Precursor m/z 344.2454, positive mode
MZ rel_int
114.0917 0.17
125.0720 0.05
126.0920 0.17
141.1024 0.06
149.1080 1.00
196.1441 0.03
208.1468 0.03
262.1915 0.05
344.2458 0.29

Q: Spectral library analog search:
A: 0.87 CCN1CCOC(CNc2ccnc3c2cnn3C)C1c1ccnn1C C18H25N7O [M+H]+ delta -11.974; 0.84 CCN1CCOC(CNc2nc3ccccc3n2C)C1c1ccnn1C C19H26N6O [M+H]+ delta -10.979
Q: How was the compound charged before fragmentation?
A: [M+H]+
Q: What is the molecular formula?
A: C19H29N5O
Q: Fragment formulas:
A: 262.1915 C15H24N3O+, 149.1080 C9H13N2+, 141.1024 C7H13N2O+, 126.0920 C7H12NO+, 114.0917 C6H12NO+
Q: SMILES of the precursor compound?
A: CCN1CCOC(CNC(C)c2cncc(C)c2)C1c1nccn1C
Q: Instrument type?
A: Bruker timsTOF Pro 2
Q: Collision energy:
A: 20 eV
Q: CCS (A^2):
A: 183.0
